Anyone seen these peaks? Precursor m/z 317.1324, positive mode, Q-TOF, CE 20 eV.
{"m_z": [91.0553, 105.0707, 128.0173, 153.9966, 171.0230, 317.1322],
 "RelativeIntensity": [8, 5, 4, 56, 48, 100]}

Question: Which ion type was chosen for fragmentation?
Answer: [M+H]+
Question: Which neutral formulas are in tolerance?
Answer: C17H20N2O2S (+1.8 ppm), C10H17FN8OS (+6.7 ppm), C8H19F2N6O3P (+8.5 ppm), C14H24N2O2S2 (-8.8 ppm); 52 CHNOPSFCl formulas within 10 ppm
Question: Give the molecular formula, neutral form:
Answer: C17H20N2O2S
Question: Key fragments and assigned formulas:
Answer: 153.9966 C6H4NO2S+, 128.0173 C5H6NOS+, 91.0553 C7H7+
Question: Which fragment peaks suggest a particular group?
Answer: 91.0553 = benzyl/tropylium
Question: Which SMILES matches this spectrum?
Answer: N(CC(C)(C)Cc1ccccc1)C(=O)c1cc(C(N)=O)cs1
